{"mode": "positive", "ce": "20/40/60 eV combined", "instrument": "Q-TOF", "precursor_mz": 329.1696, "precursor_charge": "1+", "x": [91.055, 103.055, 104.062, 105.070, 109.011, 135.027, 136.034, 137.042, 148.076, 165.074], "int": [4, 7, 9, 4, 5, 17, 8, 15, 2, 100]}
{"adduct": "[M+H]+", "formula": "C19H24N2OS", "smiles": "CCSc1ccc(C(C)NC(=O)C(CN)c2ccccc2)cc1"}
